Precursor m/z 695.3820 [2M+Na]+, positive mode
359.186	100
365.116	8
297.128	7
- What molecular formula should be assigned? C17H25FN4O2
- Instrument: Bruker timsTOF Pro 2
- CE: 40 eV
- CCS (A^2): 272.9
